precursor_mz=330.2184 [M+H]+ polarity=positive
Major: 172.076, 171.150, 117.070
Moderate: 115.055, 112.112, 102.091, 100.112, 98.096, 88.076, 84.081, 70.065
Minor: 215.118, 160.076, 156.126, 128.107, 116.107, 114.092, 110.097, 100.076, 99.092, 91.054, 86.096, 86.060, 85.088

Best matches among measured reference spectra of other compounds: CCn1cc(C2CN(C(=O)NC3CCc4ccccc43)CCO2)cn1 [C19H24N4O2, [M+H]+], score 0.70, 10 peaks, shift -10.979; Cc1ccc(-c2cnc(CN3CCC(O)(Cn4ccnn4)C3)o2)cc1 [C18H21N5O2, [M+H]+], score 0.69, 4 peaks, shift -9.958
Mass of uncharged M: 329.2103
Which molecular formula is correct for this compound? C19H27N3O2
Any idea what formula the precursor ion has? C19H28N3O2+
Give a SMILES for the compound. Cc1ccccc1-c1cnc(CN2CCN(CCO)C(C)(C)C2)o1
Structure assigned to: 2-(2,2-dimethyl-4-{[5-(2-methylphenyl)-1,3-oxazol-2-yl]methyl}piperazin-1-yl)ethan-1-ol
MS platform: Bruker timsTOF Pro 2
Which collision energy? 40 eV
CCS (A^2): 187.3
